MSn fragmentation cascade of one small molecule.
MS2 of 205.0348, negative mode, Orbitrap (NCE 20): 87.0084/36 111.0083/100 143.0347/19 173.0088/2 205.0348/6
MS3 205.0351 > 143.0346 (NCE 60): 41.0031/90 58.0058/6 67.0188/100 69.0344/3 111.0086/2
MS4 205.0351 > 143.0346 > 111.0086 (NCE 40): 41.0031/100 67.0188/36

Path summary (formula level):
C7H9O7- -(CH2O3)-> C6H7O4- -(CH4O)-> C5H3O3-
{"adduct": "[M-H]-", "formula": "C7H10O7", "class": "Tricarboxylic acids and derivatives", "np_class": "Fatty acids; Fatty Acids and Conjugates; Hydroxy fatty acids", "smiles": "COC(=O)CC(O)(CC(=O)O)C(=O)O"}
